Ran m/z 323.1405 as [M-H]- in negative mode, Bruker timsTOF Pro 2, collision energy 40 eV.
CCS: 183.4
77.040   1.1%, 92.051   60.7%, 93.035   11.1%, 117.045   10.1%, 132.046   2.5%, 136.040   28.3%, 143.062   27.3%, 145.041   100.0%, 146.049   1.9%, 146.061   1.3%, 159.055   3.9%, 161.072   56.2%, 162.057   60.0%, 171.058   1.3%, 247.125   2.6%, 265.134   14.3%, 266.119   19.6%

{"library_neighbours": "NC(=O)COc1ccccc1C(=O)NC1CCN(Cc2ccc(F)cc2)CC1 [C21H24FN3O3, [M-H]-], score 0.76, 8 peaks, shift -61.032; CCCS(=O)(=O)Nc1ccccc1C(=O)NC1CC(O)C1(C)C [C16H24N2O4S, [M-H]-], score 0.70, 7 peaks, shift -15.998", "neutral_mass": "324.1474", "candidate_formulas": "C19H20N2O3 (+1.2 ppm), C14H21ClN6O (+3.8 ppm), C9H21FN8O2S (-4.5 ppm), C12H25FN4OS2 (+7.4 ppm), C14H26FO5P (-7.4 ppm); 43 CHNOPSFCl formulas within 10 ppm", "formula": "C19H20N2O3", "smiles": "NC(=O)COc1ccccc1C(=O)NC1CC(c2ccccc2)C1", "name": "2-(carbamoylmethoxy)-N-[(1r,3r)-3-phenylcyclobutyl]benzamide"}
